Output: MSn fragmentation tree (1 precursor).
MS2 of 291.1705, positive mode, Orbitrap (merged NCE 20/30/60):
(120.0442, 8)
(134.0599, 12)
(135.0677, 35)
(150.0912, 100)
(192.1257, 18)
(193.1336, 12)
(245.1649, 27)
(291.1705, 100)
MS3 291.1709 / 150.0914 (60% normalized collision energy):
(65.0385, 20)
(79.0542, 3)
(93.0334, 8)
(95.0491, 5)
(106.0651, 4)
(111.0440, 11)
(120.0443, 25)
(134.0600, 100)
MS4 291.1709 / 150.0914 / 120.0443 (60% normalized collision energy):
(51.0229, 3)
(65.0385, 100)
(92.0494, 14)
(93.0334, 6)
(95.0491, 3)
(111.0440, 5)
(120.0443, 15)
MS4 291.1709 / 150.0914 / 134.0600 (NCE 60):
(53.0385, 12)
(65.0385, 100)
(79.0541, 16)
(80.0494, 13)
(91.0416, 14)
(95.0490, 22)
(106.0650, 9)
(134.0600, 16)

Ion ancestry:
C16H23N2O3+, minus C7H11NO2 gives C9H12NO+, minus C2H6 gives C7H6NO+
C16H23N2O3+, minus C7H11NO2 gives C9H12NO+, minus CH4 gives C8H8NO+
Adduct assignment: [M+H]+. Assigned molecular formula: C16H22N2O3. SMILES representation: N1(c2ccccc2OC)CCN(C(C(=O)O)C2CC2)CC1.
